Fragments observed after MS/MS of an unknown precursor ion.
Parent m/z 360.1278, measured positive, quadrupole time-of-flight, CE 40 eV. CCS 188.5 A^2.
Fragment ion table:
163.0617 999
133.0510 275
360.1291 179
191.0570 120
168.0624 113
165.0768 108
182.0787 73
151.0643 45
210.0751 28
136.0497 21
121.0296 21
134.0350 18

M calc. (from [M+H]+): 360.1278 - 1.0073 = 359.1205 Da
82 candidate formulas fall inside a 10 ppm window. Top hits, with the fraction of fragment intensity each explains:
C14H16F3N5O3 0.0 ppm, 100%
C12H21N7O2S2 +2.0 ppm, 100%
C17H15F2N5O2 +3.2 ppm, 100%
C11H17N7O7 +4.4 ppm, 100%
While C17H15F2N5O2 and C11H17N7O7 explain an equal share of the peaks, the assignment goes to C17H15F2N5O2 (+3.2 ppm, RDBE 12).
Fragment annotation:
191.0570 C8H7N4O2+, loss of C9H9F2N
168.0624 C9H8F2N+, loss of C8H8N4O2
165.0768 C7H9N4O+, loss of C10H7F2NO
163.0617 C7H7N4O+, loss of C10H9F2NO
133.0510 C6H5N4+, loss of C11H11F2NO2
Putative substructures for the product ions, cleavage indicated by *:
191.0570 *C(=O)Cn1cnc2c(cnn2C)c1=O
168.0624 *N1CCc2c(F)ccc(F)c2C1
165.0768 *Cn1cnc2c(cnn2C)c1=O
163.0617 *Cn1cnc2c(cnn2C)c1=O
We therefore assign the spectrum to Cn1ncc2c(=O)n(CC(=O)N3CCc4c(F)ccc(F)c4C3)cnc21, a compound of formula C17H15F2N5O2.
